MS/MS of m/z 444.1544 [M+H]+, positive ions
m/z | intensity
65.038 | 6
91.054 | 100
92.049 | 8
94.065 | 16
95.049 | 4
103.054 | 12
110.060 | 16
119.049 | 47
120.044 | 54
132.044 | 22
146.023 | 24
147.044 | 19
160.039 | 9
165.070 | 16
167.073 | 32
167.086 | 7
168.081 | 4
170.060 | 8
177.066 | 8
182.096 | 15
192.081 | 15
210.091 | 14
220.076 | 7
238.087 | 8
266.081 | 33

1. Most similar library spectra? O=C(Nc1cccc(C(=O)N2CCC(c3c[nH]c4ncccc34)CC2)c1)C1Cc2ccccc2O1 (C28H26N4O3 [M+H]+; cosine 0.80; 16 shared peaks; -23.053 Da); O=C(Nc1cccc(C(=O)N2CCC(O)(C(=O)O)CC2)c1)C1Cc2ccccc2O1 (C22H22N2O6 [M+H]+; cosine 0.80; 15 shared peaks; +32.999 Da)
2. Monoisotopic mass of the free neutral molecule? 443.1481
3. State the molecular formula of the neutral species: C25H21N3O5
4. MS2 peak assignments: 266.081 C16H12NO3+, 167.073 C12H9N+, 120.044 C7H6NO+, 119.049 C8H7O+, 91.054 C7H7+
5. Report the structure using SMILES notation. CC1Oc2ccc(NC(=O)c3cccc(NC(=O)C4Cc5ccccc5O4)c3)cc2NC1=O
6. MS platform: Orbitrap ID-X
7. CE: NCE 60%
